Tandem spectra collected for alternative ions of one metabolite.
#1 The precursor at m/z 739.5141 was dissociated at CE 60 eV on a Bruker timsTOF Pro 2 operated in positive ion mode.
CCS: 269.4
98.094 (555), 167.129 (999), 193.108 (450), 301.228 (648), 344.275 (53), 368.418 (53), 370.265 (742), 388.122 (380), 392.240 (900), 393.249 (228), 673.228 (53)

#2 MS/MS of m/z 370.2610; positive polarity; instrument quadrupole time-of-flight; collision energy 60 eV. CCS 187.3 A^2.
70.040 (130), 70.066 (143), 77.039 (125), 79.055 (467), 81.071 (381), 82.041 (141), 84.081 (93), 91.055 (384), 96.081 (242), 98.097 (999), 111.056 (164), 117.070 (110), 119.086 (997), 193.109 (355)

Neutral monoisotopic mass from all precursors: 369.2534 from 739.5141 as [2M+H]+, 369.2537 from 370.2610 as [M+H]+.
{"formula": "C21H31N5O", "fragments": "from the [M+H]+ precursor, 119.086 C9H11+; 98.097 C6H12N+; 91.055 C7H7+; 81.071 C6H9+; 79.055 C6H7+", "smiles": "CCc1ccc(C(C)(C)CNC(=O)N2CCCC(Cn3ccnn3)C2)cc1", "name": "N-[2-(4-ethylphenyl)-2-methylpropyl]-3-[(1H-1,2,3-triazol-1-yl)methyl]piperidine-1-carboxamide"}
